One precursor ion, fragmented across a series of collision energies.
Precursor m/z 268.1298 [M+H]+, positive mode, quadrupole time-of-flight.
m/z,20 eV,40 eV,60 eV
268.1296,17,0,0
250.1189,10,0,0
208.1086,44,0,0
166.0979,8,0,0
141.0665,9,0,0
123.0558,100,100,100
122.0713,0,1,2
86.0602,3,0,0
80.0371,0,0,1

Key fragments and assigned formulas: 250.1189 C12H16N3O3+; 208.1086 C10H14N3O2+; 123.0558 C6H7N2O+. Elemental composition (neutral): C12H17N3O4. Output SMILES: Cc1cc(C(=O)N2CCOCC2CC(=O)O)nn1C.
